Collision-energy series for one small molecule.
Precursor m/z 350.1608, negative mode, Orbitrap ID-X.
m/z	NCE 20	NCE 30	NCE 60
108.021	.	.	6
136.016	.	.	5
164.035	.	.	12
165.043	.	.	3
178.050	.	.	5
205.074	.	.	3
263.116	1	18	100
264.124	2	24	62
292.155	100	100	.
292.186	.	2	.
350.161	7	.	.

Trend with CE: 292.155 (C16H22NO4-) dominant early, 263.116 (C14H17NO4-) dominant late.
Q: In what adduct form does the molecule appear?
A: [M-H]-
Q: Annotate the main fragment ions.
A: 292.155 C16H22NO4-; 264.124 C14H18NO4-; 263.116 C14H17NO4-
Q: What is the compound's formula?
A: C18H25NO6
Q: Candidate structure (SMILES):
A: CCOc1cc(C(=O)N(C)CC2CCCCO2)ccc1OCC(=O)O
